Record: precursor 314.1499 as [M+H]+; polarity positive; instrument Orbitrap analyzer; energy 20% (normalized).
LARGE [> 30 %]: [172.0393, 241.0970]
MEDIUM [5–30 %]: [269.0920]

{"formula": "C17H19N3O3", "smiles": "CN(C)C(=O)C1CCCN1C(=O)c1ocnc1-c1ccccc1"}
